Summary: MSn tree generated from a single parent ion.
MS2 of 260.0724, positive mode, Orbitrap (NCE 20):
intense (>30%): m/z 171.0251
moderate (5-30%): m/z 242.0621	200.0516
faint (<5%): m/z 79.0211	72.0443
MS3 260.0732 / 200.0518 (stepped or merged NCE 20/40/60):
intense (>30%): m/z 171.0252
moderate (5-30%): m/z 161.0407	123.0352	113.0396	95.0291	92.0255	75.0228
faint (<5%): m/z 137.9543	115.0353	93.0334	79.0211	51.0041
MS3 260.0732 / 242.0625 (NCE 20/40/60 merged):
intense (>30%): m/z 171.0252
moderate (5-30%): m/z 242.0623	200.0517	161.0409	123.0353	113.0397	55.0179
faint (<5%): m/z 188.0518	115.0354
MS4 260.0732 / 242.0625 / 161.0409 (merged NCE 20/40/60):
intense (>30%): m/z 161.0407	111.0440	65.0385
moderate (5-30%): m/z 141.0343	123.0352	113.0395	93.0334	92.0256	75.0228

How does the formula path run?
C11H12F2NO4+, minus C2H4O2 gives C9H8F2NO2+
C11H12F2NO4+, minus H2O gives C11H10F2NO3+
1. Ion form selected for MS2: [M+H]+
2. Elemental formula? C11H11F2NO4
3. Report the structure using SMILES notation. O=C(O)CCNC(=O)c1cccc(OC(F)F)c1
